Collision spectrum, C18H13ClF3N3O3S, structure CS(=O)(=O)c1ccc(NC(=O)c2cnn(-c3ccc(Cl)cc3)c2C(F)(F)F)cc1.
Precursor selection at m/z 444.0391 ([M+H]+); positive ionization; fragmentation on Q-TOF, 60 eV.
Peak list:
273.004, 100 <C11H5ClF3N2O+> | 252.998, 65 <C11H4ClF2N2O+> | 238.035, 57 | 277.041, 42 | 219.037, 37 | 325.042, 35 | 278.038, 31 | 111.000, 28 | 262.078, 26 | 206.002, 25 | 225.003, 24
